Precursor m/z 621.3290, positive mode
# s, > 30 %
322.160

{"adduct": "[2M+Na]+", "formula": "C16H23F2NO2", "instrument": "Bruker timsTOF Pro 2", "collision_energy": "20 eV", "ccs": "242.6"}
